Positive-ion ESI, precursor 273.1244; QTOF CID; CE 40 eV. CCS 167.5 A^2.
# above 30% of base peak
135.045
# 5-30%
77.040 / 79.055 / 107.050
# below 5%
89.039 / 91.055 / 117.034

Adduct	[M+H]+
Formula	C15H16N2O3
Smiles	CCc1ncn(Cc2cccc(C(=O)O)c2)c(=O)c1C
